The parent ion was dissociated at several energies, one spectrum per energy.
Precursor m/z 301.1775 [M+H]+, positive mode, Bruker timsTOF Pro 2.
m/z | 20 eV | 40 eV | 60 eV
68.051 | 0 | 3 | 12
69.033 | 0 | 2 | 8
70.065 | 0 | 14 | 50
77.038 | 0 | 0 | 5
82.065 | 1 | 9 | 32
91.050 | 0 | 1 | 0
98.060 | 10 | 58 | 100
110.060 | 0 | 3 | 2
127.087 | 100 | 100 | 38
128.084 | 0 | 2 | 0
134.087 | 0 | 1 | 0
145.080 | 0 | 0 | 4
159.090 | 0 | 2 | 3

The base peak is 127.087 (C6H11N2O+) when the collision energy is low and 98.060 (C5H8NO+) when it is high.
{"fragments": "127.087 C6H11N2O+; 98.060 C5H8NO+; 82.065 C5H8N+; 70.065 C4H8N+; 68.051 C4H6N+", "formula": "C15H20N6O", "smiles": "Cc1cccc(C)c1-n1nnnc1CN1CCC(C(N)=O)C1"}
